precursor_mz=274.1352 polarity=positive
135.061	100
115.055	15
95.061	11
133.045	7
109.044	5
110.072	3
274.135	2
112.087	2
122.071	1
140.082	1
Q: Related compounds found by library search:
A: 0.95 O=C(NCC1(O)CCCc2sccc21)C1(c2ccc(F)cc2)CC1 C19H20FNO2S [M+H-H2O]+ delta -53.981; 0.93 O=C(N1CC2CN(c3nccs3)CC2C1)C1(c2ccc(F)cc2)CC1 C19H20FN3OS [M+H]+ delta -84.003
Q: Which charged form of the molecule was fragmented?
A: [M+H]+
Q: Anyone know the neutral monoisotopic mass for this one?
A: 273.1277
Q: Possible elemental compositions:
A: C15H16FN3O (+0.7 ppm), C8H13F2N9 (+6.3 ppm), C8H21FN3O4P (+9.3 ppm), C10H22F2NO3P (-9.6 ppm); 16 CHNOPSFCl formulas within 10 ppm
Q: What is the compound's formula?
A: C15H16FN3O
Q: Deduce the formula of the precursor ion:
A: C15H17FN3O+
Q: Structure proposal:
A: Cc1c(NC(=O)C2CCc3cc(F)ccc32)cnn1C
Q: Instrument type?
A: Bruker timsTOF Pro 2
Q: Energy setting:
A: 40 eV
Q: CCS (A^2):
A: 168.0
